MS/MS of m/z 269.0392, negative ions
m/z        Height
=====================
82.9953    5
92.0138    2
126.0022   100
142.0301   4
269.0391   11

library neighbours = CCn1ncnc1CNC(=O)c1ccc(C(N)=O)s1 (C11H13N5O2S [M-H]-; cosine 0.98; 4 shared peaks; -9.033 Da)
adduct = [M-H]-
formula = C14H10N2O2S
rdbe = 11
smiles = C#Cc1cccc(NC(=O)c2ccc(C(N)=O)s2)c1
name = N2-(3-ethynylphenyl)thiophene-2,5-dicarboxamide
instrument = Bruker timsTOF Pro 2
collision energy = stepped 20/40/60 eV
ccs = 162.6
